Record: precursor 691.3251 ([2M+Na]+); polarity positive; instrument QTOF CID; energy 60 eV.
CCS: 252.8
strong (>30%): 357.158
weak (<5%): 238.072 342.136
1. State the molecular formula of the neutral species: C21H22N2O2
2. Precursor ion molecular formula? C42H44N4NaO4+
3. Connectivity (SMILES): COc1ccccc1-c1c[nH]cc1C(=O)N(C)CCc1ccccc1
